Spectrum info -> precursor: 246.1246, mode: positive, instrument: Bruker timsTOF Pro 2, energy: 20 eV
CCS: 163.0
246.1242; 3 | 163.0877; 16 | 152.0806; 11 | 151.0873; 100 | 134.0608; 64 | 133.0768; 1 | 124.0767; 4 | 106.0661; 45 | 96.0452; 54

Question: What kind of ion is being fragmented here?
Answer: [M+H]+
Question: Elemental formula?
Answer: C13H15N3O2
Question: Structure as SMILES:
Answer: CCc1ccnc(C(=O)NCc2cnoc2C)c1
